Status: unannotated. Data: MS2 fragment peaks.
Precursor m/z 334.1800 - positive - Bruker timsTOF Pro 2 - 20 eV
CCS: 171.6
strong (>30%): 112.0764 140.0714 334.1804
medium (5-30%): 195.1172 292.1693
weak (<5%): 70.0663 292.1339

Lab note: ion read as [M+H]+, so M = 334.1800 - 1.0073 = 333.1727 Da.
formula_candidates=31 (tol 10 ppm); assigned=C14H27N3O4S; error=+1.5 ppm; rdbe=3
With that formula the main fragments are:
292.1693 C12H26N3O3S+, loss of ketene (C2H2O)
292.1339 C11H22N3O4S+, loss of propene (C3H6)
195.1172 C7H19N2O2S+, loss of C7H9NO2
140.0714 C7H10NO2+, loss of C7H18N2O2S
112.0764 C6H10NO+, loss of C8H18N2O3S
70.0663 C4H8N+, loss of C10H20N2O4S; pyrrolinium (proline/pyrrolidine immonium)
Suggested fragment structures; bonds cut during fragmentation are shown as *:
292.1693 *N1CCCC1C(=O)NCCCN(C(C)C)S(C)(=O)=O
292.1339 *N(CCCNC(=O)C1CCCN1C(C)=O)S(C)(=O)=O
195.1172 *NCCCN(C(C)C)S(C)(=O)=O
140.0714 *C(=O)C1CCCN1C(C)=O
Matched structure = (2S)-1-acetyl-N-{3-[N-(propan-2-yl)methanesulfonamido]propyl}pyrrolidine-2-carboxamide, C14H27N3O4S, C(CNC(=O)C1CCCN1C(C)=O)CN(C(C)C)S(C)(=O)=O
